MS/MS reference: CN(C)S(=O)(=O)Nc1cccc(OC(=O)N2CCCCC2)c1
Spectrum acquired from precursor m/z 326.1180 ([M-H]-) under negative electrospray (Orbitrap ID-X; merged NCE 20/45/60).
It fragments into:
low [≤ 5 %]: 219.1143. high [> 30 %]: 128.0715, 218.1063, 326.1180.
